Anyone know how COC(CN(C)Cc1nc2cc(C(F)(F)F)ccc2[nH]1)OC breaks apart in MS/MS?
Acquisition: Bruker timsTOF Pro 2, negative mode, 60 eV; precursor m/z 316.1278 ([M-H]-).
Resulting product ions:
low [<5%]: [98.004 [C7N-]	226.060 [C10H7F3N3-]]
mid [5-30%]: [118.010	157.021 [C9H2FN2-]	178.035 [C9H4F2N2-]	210.028 [C9H3F3N3-]]
high [>30%]: [158.029 [C9H3FN2-]	198.042 [C9H5F3N2-]]
Collision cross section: 168.5
